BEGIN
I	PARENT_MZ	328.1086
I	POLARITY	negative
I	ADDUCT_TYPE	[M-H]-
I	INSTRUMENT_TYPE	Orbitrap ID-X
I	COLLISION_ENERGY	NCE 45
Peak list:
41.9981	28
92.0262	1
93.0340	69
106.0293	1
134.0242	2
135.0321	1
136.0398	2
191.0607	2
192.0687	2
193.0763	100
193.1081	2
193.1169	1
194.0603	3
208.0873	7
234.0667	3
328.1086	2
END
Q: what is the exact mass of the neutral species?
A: 329.1164
Q: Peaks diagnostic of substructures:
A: 41.9981 = cyanate
Q: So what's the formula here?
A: C20H15N3O2
Q: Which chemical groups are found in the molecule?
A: amide; phenol; aniline nitrogen; benzene ring; pyridine
Q: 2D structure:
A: O=C(NNc1c2ccccc2nc2ccccc12)c1ccc(O)cc1
